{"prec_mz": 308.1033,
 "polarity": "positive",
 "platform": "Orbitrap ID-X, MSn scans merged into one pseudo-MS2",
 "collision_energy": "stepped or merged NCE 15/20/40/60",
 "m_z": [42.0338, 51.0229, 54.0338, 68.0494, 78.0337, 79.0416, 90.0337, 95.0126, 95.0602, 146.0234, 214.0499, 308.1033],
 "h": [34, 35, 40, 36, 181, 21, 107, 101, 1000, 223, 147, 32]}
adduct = [M+H]+
neutral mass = 307.0957
candidate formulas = C17H13N3O3 (+1.1 ppm), C15H15F2N3S (+1.8 ppm), C14H17ClF3NO (+3.1 ppm), C9H17N5O5S (+3.2 ppm), C11H14N7O2P (+4.4 ppm); 22 CHNOPSFCl formulas within 5 ppm
formula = C17H13N3O3
smiles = O=C(Nc1ccccc1C(=O)Nc1ccncc1)c1ccco1
